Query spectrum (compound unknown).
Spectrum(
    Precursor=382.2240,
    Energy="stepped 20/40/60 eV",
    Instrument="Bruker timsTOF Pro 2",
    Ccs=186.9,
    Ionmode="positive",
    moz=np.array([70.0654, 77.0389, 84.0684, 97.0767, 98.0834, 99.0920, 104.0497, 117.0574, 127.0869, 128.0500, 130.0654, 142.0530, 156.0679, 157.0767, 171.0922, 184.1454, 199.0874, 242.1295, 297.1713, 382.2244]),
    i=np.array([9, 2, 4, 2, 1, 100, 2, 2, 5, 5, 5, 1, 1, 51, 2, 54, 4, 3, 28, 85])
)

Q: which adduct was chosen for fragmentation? [M+H]+
Deduce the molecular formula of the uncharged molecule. C21H27N5O2
Best-matching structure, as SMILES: O=C(CN1CCN(C(=O)CCc2cnn(-c3ccccc3)c2)CC1)NC1CC1
Compound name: N-cyclopropyl-2-{4-[3-(1-phenyl-1H-pyrazol-4-yl)propanoyl]piperazin-1-yl}acetamide
